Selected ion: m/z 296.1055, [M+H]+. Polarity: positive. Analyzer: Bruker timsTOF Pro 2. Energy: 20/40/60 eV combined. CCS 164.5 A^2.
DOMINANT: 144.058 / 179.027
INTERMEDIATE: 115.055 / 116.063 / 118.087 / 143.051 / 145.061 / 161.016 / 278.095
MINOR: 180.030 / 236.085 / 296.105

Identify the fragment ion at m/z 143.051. C10H7O+. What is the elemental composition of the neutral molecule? C15H18ClNO3. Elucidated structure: CCN(CCC(=O)O)C(=O)C1CC1c1ccccc1Cl.
